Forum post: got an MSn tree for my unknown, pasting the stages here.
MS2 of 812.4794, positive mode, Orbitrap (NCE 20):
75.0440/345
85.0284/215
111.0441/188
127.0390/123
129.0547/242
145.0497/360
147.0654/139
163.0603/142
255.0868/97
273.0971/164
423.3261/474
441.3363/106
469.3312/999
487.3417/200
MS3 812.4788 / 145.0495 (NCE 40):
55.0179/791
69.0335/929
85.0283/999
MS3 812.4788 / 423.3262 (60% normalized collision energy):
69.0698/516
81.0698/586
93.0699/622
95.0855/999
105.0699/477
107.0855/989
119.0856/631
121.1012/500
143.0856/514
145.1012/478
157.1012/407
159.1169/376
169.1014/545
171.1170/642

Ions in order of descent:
C42H70NO14+, minus C36H61NO10 gives C6H9O4+
C42H70NO14+, minus C13H27NO12 gives C29H43O2+
Q: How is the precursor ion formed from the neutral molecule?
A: [M+NH4]+
Q: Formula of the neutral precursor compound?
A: C42H66O14
Q: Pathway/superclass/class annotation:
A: Terpenoids > Triterpenoids > Ursane and Taraxastane triterpenoids
Q: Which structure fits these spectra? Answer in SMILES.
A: CC1CCC2(C(=O)O)CCC3(C(=O)O)C(=CCC4C5(C)CCC(OC6OC(C)C(O)C(OC7OC(CO)C(O)C(O)C7O)C6O)C(C)(C)C5CCC43C)C2C1C
Q: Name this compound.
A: Quinovic acid glycoside 2
